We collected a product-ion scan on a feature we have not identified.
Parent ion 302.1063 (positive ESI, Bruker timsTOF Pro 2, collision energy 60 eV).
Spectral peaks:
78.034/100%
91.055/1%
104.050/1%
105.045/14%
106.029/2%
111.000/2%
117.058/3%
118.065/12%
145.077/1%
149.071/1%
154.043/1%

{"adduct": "[M+H]+", "formula": "C16H16ClN3O", "smiles": "O=C(c1ccccn1)N1CCN(c2cccc(Cl)c2)CC1"}
